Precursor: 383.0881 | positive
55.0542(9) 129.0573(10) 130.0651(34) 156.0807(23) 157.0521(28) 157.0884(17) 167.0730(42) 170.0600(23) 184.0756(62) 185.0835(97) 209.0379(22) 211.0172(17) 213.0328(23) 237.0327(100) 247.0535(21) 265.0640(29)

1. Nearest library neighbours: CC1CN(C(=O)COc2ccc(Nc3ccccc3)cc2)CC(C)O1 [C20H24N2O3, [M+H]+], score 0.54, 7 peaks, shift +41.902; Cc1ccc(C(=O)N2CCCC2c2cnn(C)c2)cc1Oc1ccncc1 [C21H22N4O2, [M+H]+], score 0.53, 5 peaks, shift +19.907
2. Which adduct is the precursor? [M+H]+
3. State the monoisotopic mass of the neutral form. 382.0810
4. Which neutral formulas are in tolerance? C10H22ClF2N4O3PS (+0.4 ppm), C14H17F3N2O5S (-0.5 ppm), C11H20FN6O2PS2 (-0.7 ppm), C14H11N10O2P (+1.1 ppm); 96 CHNOPSFCl formulas within 5 ppm
5. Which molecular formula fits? C14H17F3N2O5S
6. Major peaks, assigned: 237.0327 C10H9N2O3S+, 184.0756 C12H10NO+, 130.0651 C9H8N+
7. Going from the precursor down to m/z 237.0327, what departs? C4H9F3O2
8. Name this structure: 5-sulfamoyl-2-[3-(2,2,2-trifluoroethoxy)piperidin-1-yl]benzoic acid
9. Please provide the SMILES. FC(F)(F)COC1CCCN(c2ccc(S(N)(=O)=O)cc2C(=O)O)C1
10. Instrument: Orbitrap ID-X
11. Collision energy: NCE 60%
